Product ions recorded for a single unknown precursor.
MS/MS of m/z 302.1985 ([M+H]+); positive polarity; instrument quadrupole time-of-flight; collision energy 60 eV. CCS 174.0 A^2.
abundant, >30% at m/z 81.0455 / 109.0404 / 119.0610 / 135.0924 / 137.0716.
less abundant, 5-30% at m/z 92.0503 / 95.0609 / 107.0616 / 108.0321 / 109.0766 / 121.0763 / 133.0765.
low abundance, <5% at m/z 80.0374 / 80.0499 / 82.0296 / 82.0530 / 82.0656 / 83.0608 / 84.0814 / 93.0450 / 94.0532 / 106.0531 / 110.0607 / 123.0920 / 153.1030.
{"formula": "C16H23N5O", "smiles": "CCCc1[nH]ncc1C(=O)N(C)CC1CCc2nccn2C1"}
